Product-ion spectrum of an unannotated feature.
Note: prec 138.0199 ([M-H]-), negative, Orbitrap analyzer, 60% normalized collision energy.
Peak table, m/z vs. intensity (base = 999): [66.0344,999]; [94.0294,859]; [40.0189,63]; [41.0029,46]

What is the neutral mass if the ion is [M-H]-? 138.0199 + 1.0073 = 139.0272 Da.
Formula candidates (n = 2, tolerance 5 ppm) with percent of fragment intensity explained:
C6H5NO3 +1.7 ppm, 100%
C4H7F2NS +3.2 ppm, 54%
m/z 94.0294 unexplained by C4H7F2NS; explained by C6H5NO3 as C5H4NO-.
Fragment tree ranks C6H5NO3 first (+1.7 ppm, RDBE 5).
Top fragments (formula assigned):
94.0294 C5H4NO-, loss of carbon dioxide (CO2)
66.0344 C4H4N-, loss of C2O3
Fragment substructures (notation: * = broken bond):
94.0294 *c1ncccc1O
Answer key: 3-HYDROXYPICOLINIC ACID (C6H5NO3); SMILES O=C(O)c1ncccc1O
Classify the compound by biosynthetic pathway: Amino acids and Peptides / Small peptides
Reported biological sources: Streptomyces virginiae, Aloe africana
